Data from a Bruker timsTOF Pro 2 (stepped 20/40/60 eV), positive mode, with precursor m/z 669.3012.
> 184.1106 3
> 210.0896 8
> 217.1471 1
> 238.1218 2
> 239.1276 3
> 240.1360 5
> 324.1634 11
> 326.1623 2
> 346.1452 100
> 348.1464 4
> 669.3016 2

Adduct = [2M+Na]+
Formula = C17H25NO3S
Fragments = 346.1452 C17H25NNaO3S+, 240.1360 C14H19NNaO+, 210.0896 C12H13NNaO+
Rdbe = 6
Groups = amide; sulfone; benzene ring
Smiles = CCc1cccc2c1N(C(=O)C(C)S(=O)(=O)C(C)C)CCC2
